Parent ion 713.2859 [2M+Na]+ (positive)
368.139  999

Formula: C18H20FN3O3
Instrument: Bruker timsTOF Pro 2
Collision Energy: stepped 20/40/60 eV
Ccs: 248.0
